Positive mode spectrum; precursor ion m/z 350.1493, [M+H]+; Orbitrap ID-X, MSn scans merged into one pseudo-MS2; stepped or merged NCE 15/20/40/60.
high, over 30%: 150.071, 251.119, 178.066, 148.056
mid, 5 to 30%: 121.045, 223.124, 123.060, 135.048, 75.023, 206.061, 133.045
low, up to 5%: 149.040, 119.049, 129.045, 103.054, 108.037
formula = C15H19F4N3O2
precursor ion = C15H20F4N3O2+
fragments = 251.119 C13H16FN2O2+, 223.124 C12H16FN2O+, 178.066 C10H9FNO+, 150.071 C9H9FN+, 148.056 C9H7FN+, 135.048 C8H6FN+, 123.060 C8H8F+, 121.045 C8H6F+
smiles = O=C(CNC(=O)C(NCC(F)(F)F)c1ccc(F)cc1C)NCC
